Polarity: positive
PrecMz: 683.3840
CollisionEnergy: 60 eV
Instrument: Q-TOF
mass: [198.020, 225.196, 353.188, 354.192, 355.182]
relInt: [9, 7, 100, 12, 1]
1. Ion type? [2M+Na]+
2. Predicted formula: C16H30N2O3S
3. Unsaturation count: 3
4. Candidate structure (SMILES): C1C(C)(C)CCN(C(=O)NCCS(=O)(=O)C2CC2)CC1(C)C
